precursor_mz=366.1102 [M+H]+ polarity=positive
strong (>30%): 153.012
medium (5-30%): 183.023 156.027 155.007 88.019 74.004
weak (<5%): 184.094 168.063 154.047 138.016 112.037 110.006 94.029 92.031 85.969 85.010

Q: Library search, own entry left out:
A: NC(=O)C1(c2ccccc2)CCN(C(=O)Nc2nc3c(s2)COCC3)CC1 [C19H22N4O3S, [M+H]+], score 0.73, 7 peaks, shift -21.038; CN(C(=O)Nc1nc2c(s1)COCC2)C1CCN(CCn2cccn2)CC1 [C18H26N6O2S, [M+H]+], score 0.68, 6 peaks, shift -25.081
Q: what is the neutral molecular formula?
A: C14H18F3N3O3S
Q: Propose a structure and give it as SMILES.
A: CC1(C)CN(C(=O)Nc2nc3c(s2)COCC3)CC(C(F)(F)F)O1
Q: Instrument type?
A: Bruker timsTOF Pro 2
Q: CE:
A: 60 eV
Q: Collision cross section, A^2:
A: 184.1
